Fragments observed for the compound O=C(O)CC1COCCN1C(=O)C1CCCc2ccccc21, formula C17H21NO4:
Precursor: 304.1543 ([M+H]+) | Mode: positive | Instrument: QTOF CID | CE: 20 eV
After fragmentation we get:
86.061(0.12);128.071(0.02);131.086(1.00);146.082(0.78);286.145(0.05);304.155(0.13)
CCS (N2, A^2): 167.1
